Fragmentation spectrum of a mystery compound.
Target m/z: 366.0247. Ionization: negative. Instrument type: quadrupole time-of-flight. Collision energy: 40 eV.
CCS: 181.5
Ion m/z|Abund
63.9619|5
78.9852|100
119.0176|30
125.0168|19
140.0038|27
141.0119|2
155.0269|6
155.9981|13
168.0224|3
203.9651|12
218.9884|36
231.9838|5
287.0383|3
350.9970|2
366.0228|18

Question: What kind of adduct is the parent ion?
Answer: [M-H]-
Question: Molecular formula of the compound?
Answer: C13H18ClNO5S2
Question: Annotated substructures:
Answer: methoxy; sulfonamide; benzene ring; aryl chloride
Question: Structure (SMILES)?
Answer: COc1cc(C)c(S(=O)(=O)NCC2(S(C)(=O)=O)CC2)cc1Cl
